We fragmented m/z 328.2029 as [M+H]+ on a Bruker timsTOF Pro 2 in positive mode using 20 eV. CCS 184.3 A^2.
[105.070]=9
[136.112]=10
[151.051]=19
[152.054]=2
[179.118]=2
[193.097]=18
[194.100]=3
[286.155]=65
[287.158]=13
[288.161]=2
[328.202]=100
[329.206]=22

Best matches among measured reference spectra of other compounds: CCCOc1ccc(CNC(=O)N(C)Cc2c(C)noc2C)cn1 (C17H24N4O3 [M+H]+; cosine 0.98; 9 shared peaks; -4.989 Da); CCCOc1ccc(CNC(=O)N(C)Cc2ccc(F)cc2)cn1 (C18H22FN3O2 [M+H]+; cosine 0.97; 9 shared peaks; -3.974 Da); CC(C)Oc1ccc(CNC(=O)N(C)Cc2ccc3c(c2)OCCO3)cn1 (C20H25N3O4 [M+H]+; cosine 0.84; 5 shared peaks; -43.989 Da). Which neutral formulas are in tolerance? C14H28F3N3S (+0.1 ppm), C16H26FN3O3 (-0.6 ppm), C19H25N3O2 (+2.9 ppm), C14H26ClN7 (+5.5 ppm), C24H25N (-9.4 ppm); 27 CHNOPSFCl formulas within 10 ppm. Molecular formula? C19H25N3O2. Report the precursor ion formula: C19H26N3O2+. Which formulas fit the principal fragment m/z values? 286.155 C16H20N3O2+; 193.097 C10H13N2O2+; 151.051 C7H7N2O2+; 136.112 C9H14N+; 105.070 C8H9+. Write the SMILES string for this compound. CCCOc1ccc(CNC(=O)N(C)Cc2ccccc2C)cn1.
